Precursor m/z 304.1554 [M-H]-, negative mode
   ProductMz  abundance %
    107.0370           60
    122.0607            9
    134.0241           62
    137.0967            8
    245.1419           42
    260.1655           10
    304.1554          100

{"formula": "C17H23NO4", "fragments": "245.1419 C15H19NO2-; 134.0241 C7H4NO2-; 107.0370 C6H5NO-", "smiles": "COc1ccc(NC(=O)C2CCC(C)(C(=O)O)C2(C)C)cc1", "instrument": "Orbitrap ID-X", "collision_energy": "stepped or merged NCE 20/45/60"}
